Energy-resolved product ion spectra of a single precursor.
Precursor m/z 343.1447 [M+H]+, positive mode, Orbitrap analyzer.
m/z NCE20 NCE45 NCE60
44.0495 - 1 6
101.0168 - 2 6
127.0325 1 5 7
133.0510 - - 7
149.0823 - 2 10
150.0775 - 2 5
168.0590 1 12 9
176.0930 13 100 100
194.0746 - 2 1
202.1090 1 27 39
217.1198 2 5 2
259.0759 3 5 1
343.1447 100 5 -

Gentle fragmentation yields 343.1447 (C15H19N8S+) as the main ion, while stronger fragmentation makes 176.0930 (C8H10N5+) the main ion.
FRAGMENTS	202.1090 C10H12N5+; 176.0930 C8H10N5+; 168.0590 C7H10N3S+
FORMULA	C15H18N8S
SMILES	Cn1cnc2c(N3CCN(c4nc(C5CC5)ns4)CC3)ncnc21
